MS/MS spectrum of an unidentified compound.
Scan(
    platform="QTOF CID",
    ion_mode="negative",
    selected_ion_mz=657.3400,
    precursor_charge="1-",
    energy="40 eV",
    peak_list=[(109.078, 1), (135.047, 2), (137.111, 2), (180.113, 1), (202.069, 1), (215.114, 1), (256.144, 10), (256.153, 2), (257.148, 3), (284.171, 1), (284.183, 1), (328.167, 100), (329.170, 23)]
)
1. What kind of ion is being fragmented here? [2M-H]-
2. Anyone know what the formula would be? C18H23N3O3
3. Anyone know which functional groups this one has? carboxylic acid, amide, benzene ring, pyrazole
4. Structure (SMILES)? CCn1cc(C(=O)NCCc2ccc(C(=O)O)cc2)c(C(C)C)n1
